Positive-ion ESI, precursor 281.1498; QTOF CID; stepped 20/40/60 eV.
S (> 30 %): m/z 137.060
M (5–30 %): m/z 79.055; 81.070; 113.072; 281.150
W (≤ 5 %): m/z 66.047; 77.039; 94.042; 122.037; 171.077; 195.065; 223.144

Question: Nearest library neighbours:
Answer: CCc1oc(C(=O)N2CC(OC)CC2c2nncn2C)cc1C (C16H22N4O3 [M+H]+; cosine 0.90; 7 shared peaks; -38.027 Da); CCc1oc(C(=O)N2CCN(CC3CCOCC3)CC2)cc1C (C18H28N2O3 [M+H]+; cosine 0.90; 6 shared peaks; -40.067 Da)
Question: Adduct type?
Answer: [M+H]+
Question: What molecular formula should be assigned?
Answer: C14H20N2O4
Question: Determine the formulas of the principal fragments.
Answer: 137.060 C8H9O2+; 81.070 C6H9+; 79.055 C6H7+
Question: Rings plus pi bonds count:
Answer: 6
Question: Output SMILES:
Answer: CCc1oc(C(=O)N2CCN(C(=O)CO)CC2)cc1C
